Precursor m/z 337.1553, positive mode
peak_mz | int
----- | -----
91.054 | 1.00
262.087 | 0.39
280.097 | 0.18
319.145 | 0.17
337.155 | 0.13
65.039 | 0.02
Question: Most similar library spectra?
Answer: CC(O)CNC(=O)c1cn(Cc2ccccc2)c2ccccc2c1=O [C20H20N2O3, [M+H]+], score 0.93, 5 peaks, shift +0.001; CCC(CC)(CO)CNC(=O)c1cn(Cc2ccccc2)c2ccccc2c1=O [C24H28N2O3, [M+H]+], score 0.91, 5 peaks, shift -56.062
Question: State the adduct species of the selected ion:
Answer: [M+H]+
Question: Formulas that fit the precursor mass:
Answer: C12H22ClFN6O2 (+1.0 ppm), C20H20N2O3 (+1.9 ppm), C17H24ClF3O (+3.7 ppm); 52 CHNOPSFCl formulas within 10 ppm
Question: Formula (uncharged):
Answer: C20H20N2O3
Question: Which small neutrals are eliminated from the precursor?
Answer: H2O (water) to 319.145
Question: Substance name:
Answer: 1-benzyl-N-(1-hydroxypropan-2-yl)-4-oxo-1,4-dihydroquinoline-3-carboxamide
Question: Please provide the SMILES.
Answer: CC(CO)NC(=O)c1cn(Cc2ccccc2)c2ccccc2c1=O
Question: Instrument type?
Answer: Bruker timsTOF Pro 2
Question: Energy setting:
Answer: 20/40/60 eV combined
Question: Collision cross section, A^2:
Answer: 177.7
